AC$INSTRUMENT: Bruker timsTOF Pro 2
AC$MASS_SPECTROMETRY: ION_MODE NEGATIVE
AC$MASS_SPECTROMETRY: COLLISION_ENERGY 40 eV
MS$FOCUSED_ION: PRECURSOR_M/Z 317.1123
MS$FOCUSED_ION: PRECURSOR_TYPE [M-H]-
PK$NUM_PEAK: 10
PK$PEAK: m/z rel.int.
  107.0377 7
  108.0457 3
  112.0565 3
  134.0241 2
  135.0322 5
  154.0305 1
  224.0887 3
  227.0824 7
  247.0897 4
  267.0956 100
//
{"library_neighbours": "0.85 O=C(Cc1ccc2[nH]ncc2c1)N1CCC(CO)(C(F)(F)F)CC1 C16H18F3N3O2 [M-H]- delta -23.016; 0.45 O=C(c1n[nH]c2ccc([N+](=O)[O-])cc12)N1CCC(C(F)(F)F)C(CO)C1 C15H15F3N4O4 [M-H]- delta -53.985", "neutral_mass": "318.1191", "candidate_formulas": "C10H23ClN2O7 (+0.6 ppm), C14H17F3N2O3 (+1.4 ppm), C9H15FN8O4 (-1.4 ppm), C12H22N4O2S2 (+3.6 ppm), C13H25Cl2FO3 (+9.7 ppm); 57 CHNOPSFCl formulas within 10 ppm", "formula": "C14H17F3N2O3", "precursor_ion": "C14H16F3N2O3-", "fragments": "267.0956 C13H13F2N2O2-; 135.0322 C7H5NO2-; 107.0377 C6H5NO-", "rdbe": "6", "groups": "amide, alcohol, pyridine, piperidine, trifluoromethyl", "smiles": "Cc1cc(=O)[nH]cc1C(=O)N1CCC(CO)(C(F)(F)F)CC1"}
